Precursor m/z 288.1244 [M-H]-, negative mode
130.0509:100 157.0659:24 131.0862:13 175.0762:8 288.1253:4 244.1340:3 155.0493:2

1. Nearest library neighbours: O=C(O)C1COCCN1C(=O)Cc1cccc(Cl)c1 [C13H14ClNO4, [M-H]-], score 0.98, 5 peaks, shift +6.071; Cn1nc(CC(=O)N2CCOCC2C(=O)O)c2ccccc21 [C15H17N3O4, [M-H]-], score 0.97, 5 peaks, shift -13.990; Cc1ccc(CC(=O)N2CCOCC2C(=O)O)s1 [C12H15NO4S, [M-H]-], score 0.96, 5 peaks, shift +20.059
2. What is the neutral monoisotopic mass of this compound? 289.1314
3. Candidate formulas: C16H19NO4 (+0.9 ppm), C9H16F5N5 (-3.1 ppm), C11H20ClN5O2 (+3.9 ppm), C10H20N5O3P (+4.5 ppm), C14H16FN5O (-7.7 ppm); 21 CHNOPSFCl formulas within 10 ppm
4. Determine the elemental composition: C16H19NO4
5. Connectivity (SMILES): O=C(O)C1COCCN1C(=O)Cc1ccc2c(c1)CCC2
6. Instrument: Bruker timsTOF Pro 2
7. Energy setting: 20/40/60 eV combined
8. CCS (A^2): 175.9
